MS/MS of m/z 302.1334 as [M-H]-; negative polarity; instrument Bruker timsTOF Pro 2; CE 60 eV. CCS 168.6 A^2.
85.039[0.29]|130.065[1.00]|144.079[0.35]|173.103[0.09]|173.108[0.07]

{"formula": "C16H21N3OS", "smiles": "Cc1cccc2[nH]cc(CCNC(=O)N3CCSCC3)c12"}
